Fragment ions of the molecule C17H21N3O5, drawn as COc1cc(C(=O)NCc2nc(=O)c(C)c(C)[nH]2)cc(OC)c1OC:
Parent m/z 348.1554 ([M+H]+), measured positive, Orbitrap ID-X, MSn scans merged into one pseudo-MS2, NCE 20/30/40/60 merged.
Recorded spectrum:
348.155;16 (C17H22N3O5+)
195.065;100 (C10H11O4+)
167.070;14 (C9H11O3+)
152.047;14 (C8H8O3+)
139.075;8 (C8H11O2+)
124.052;9 (C7H8O2+)
96.057;8
95.049;13
81.033;21
79.054;9
77.038;12 (C6H5+)
53.039;26
